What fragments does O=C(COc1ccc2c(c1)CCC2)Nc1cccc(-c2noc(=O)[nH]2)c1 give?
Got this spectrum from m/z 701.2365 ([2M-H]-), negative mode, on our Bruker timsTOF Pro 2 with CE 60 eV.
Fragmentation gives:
131.049 0.03 = C9H7O-, 132.056 0.02 = C7H6N3-, 133.066 0.02 = C9H9O-, 134.025 0.04, 172.051 0.08 = C9H6N3O-, 216.041 0.14 = C10H6N3O3-, 248.119 0.04, 249.103 0.08, 306.124 0.07 = C18H16N3O2-, 307.109 0.32, 350.114 1.00 = C19H16N3O4-
